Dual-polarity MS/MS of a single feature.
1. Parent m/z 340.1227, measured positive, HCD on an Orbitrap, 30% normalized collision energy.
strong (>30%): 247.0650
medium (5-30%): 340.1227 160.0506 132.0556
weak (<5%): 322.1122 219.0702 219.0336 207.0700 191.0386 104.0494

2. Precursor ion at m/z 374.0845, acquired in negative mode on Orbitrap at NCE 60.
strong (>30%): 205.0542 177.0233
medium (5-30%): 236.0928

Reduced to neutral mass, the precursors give 339.1154 from 340.1227 as [M+H]+, 339.1151 from 374.0845 as [M+Cl]-.
Q: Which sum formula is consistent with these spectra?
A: C17H17N5OS
Q: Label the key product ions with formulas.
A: from the [M+Cl]- precursor, 177.0233 C7H5N4S-
Q: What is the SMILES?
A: CCn1c(SCC(=O)Nc2ccccc2)nnc1-c1cccnc1
